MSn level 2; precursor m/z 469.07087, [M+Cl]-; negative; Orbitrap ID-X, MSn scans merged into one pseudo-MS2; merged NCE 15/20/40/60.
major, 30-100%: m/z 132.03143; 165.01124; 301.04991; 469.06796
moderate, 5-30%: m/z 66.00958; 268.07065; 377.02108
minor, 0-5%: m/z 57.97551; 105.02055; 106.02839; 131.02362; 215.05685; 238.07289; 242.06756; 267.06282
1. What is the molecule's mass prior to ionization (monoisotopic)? 434.1009
2. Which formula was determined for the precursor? C17H18ClN6O6S-
3. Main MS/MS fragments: 132.03143 C5H2N5-
4. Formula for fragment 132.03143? C5H2N5-
5. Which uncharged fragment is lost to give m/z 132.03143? C12H16ClNO6S
6. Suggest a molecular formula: C17H18N6O6S
7. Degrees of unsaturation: 12
8. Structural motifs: alcohol, nitro, thioether, benzene ring, imidazole, pyrimidine
9. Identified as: NBTGR
10. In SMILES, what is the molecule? c1(CSc2nc(N)nc3c2ncn3C2OC(CO)C(O)C2O)ccc([N+](=O)[O-])cc1
